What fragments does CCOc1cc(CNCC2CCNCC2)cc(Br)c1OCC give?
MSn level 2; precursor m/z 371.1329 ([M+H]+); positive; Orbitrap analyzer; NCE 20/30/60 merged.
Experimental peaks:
over 30%: m/z 257.0169 [C11H14BrO2+] 228.9859 [C9H10BrO2+] 200.9542
5 to 30%: m/z 98.0963 [C6H12N+]
up to 5%: m/z 371.1327 [C17H28BrN2O2+]
